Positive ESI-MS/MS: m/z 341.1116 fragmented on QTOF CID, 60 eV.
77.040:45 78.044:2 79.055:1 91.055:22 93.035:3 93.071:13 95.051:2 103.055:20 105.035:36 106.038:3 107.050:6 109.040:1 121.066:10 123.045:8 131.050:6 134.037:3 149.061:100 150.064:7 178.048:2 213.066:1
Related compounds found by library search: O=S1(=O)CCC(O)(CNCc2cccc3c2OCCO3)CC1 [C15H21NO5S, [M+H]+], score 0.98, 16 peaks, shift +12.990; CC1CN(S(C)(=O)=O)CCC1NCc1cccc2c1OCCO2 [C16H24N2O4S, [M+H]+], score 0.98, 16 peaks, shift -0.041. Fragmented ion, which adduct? [M+H]+. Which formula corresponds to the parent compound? C16H15F3N2O3. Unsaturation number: 9. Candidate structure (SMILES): c1cc(OCC(F)(F)F)ncc1NCc1cccc2c1OCCO2. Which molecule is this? N-[(2,3-dihydro-1,4-benzodioxin-5-yl)methyl]-6-(2,2,2-trifluoroethoxy)pyridin-3-amine.
